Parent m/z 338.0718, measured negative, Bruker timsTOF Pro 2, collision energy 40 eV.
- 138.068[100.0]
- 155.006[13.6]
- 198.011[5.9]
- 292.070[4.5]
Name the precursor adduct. [M-H]-. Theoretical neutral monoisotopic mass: 339.0786. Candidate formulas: C16H19ClNO3P (-0.1 ppm), C15H15ClFN3O3 (+1.4 ppm), C13H15Cl2N7 (+7.3 ppm), C9H20Cl2FN3O5 (+7.9 ppm); 89 CHNOPSFCl formulas within 10 ppm. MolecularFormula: C15H15ClFN3O3. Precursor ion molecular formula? C15H14ClFN3O3-. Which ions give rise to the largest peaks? 155.006 C8H5ClF-; 138.068 C6H8N3O-. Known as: 3-(4-chloro-3-fluorophenyl)-3-[(1,3-dimethyl-1H-pyrazol-5-yl)formamido]propanoic acid. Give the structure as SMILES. Cc1cc(C(=O)NC(CC(=O)O)c2ccc(Cl)c(F)c2)n(C)n1.
